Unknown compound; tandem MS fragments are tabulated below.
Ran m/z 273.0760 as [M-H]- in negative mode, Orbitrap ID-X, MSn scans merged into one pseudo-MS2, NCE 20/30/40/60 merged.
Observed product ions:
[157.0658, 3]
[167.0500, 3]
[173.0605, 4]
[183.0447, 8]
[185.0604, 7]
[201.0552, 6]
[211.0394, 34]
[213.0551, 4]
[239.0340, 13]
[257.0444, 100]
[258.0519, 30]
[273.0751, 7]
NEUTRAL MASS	274.0841
PRECURSOR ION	C15H13O5-
FRAGMENTS	258.0519 C14H10O5-; 257.0444 C14H9O5-; 211.0394 C13H7O3-
NEUTRAL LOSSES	CH3 (a methyl radical) to 258.0519
FORMULA	C15H14O5
RDBE	9
CLASS	Phenylpropanoids and polyketides > Stilbenes
NP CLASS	Shikimates and Phenylpropanoids > Stilbenoids > Monomeric stilbenes
GROUPS	phenol, methoxy, benzene ring
NAME	(E)-4-Methoxystilbene-3,3',5,5'-tetrol
SMILES	COc1c(O)cc(C=Cc2cc(O)cc(O)c2)cc1O
MAIN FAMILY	Asparagaceae
